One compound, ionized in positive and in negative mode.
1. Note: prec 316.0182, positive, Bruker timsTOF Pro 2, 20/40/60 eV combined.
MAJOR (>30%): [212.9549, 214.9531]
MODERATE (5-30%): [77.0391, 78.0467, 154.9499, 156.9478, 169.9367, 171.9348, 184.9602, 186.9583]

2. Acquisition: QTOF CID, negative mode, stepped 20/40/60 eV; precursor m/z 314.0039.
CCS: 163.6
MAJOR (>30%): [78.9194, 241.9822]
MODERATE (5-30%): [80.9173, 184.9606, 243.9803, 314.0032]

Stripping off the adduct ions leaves 315.0109 from 316.0182 as [M+H]+; 315.0112 from 314.0039 as [M-H]-.
1. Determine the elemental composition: C12H14BrNO4
2. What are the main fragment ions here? from the [M+H]+ precursor, 212.9549 C8H6BrO2+, 184.9602 C7H6BrO+, 169.9367 C6H3BrO+, 154.9499 C6H4Br+, 78.0467 C6H6+
3. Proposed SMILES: COc1cc(C(=O)N(C)CCC(=O)O)ccc1Br
